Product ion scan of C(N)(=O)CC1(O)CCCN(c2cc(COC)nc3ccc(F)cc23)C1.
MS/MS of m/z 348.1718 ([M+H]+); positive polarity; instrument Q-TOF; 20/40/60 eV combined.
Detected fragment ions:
133.045  6
134.041  7
140.050  3
158.041  3
160.056  14
187.068  6
201.083  6
202.090  4
213.084  4
229.114  9
239.098  7
253.114  6
254.121  7
257.109  33
281.109  4
289.135  29
298.135  3
299.122  3
330.162  4
348.172  100
Ion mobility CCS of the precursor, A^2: 180.3
